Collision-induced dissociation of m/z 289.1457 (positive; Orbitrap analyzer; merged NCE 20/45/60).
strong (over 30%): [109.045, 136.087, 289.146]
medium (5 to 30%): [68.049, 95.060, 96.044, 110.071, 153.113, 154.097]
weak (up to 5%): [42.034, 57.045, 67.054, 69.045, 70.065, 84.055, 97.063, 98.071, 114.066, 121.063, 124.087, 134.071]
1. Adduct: [M+H]+
2. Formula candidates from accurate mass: C11H22F2O6 (-0.1 ppm), C15H17FN4O (-0.7 ppm), C8H14F2N10 (+4.6 ppm); 13 CHNOPSFCl formulas within 5 ppm
3. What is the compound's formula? C15H17FN4O
4. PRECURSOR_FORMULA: C15H18FN4O+
5. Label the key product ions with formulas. 153.113 C7H13N4+; 136.087 C7H10N3+; 110.071 C5H8N3+; 109.045 C7H6F+; 96.044 C5H6NO+; 95.060 C5H7N2+; 70.065 C4H8N+; 68.049 C4H6N+
6. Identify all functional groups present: amide, benzene ring, aryl fluoride
7. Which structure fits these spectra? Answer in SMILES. Cc1nc2n(n1)CC(NC(=O)Cc1ccc(F)cc1)CC2
